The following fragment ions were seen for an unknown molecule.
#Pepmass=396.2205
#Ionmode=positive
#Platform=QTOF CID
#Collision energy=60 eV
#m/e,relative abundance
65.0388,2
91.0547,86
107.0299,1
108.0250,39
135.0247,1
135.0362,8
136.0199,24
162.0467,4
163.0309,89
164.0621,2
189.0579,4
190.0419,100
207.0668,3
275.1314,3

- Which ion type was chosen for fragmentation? [M+H]+
- Fragment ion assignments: 190.0419 C9H5FN3O+, 189.0579 C9H6FN4+, 136.0199 C7H3FNO+, 108.0250 C6H3FN+, 91.0547 C7H7+
- Diagnostic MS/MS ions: 91.0547 = benzyl/tropylium
- Which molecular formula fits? C22H26FN5O
- Proposed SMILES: O=C(NC(CN(C)Cc1ccccc1)C(C)C)c1ccc(-n2cncn2)c(F)c1
